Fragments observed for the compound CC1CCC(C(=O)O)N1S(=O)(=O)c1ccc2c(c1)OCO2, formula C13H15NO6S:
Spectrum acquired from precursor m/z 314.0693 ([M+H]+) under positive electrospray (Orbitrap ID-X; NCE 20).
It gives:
84.081:116[C5H10N+] 184.990:346[C7H5O4S+] 268.064:999[C12H14NO4S+] 314.070:21[C13H16NO6S+]
